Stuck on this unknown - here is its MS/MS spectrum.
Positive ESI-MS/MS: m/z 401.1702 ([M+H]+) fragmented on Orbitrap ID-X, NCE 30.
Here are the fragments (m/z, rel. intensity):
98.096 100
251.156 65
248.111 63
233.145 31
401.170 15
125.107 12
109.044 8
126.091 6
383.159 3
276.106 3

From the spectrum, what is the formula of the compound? C22H25FN2O2S. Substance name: N-[(3-FLUOROPHENYL)METHYL]-3-METHYL-1-[2-(PHENYLSULFANYL)ACETYL]PIPERIDINE-3-CARBOXAMIDE. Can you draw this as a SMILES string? c1ccc(CNC(=O)C2(C)CCCN(C(=O)CSc3ccccc3)C2)cc1F.
